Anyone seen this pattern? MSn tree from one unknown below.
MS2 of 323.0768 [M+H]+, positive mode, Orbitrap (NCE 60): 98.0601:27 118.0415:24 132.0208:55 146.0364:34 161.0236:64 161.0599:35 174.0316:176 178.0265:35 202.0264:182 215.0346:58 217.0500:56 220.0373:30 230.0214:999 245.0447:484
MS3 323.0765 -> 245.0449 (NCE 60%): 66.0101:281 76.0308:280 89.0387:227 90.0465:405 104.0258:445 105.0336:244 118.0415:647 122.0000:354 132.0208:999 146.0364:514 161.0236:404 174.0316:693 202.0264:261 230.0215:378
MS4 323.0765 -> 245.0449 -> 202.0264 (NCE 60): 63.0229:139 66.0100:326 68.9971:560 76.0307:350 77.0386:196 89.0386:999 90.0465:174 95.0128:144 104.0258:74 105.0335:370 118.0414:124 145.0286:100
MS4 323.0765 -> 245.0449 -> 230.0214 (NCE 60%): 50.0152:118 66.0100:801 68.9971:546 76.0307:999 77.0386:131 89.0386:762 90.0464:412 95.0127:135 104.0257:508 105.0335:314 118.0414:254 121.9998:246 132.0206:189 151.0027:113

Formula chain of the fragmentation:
C15H15O8+ -(C2H6O3)-> C13H9O5+ -(C2H3O)-> C11H6O4+
C15H15O8+ -(C2H6O3)-> C13H9O5+ -(CH3)-> C12H6O5+
Molecular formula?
C15H14O8
Candidate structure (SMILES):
COC(=O)c1c(O)c(O)cc2oc3c(c(=O)c12)COC(C)(O)C3
